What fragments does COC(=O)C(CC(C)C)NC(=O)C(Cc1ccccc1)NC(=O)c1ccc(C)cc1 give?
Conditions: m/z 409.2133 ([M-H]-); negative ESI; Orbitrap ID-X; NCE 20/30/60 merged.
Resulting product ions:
242.1168;100 (C15H16NO2-)
134.0600;92 (C8H8NO-)
41.9979;49 (CNO-)
152.0504;47
61.9876;44
274.1430;43 (C16H20NO3-)
333.1951;23 (C22H25N2O-)
409.2110;18 (C24H29N2O4-)
140.0706;10 (C7H10NO2-)
377.1847;8 (C23H25N2O3-)
214.1223;8 (C14H16NO-)
